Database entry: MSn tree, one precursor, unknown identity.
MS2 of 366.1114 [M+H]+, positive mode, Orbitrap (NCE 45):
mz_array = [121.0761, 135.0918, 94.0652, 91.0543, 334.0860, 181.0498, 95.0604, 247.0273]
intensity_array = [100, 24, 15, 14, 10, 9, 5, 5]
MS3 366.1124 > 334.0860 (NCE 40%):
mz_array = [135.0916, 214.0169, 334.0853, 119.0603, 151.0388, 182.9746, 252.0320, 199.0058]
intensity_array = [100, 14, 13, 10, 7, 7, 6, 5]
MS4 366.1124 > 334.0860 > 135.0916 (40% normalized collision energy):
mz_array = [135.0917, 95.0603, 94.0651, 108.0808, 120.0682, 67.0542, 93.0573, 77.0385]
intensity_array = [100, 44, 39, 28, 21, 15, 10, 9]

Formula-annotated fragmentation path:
C16H20N3O5S+ -(CH4O)-> C15H16N3O4S+
formula: C16H19N3O5S
smiles: COC(=O)c1ccc(OC)c(S(=O)(=O)NC2CCn3nccc3C2)c1
